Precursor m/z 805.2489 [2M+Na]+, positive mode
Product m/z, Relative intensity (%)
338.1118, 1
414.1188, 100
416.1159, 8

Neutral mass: 391.1290
What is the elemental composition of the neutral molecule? C15H20F3N5O2S
Which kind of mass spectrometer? Bruker timsTOF Pro 2
Energy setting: 20/40/60 eV combined
